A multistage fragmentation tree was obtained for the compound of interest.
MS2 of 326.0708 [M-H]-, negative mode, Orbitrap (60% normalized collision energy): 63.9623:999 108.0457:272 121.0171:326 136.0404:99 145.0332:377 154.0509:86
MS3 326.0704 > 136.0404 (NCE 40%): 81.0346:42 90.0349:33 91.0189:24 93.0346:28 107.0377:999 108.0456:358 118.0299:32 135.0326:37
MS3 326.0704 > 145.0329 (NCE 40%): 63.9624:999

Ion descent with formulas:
C14H16NO6S- -(C7H10O4S)-> C7H6NO2-
C14H16NO6S- -(C8H7NO4)-> C6H9O2S-
- Molecular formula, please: C14H17NO6S
- In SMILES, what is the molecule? COc1cc(C(=O)O)cc(NS(=O)(=O)C2=CCCCC2)c1O
